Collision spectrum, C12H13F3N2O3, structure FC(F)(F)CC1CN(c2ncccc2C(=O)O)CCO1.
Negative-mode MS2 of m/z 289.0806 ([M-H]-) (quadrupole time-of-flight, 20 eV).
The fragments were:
30-100%: m/z 94.030,161.072
5-30%: m/z 105.016,185.073,225.085,289.082
0-5%: m/z 205.079
Collision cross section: 159.5
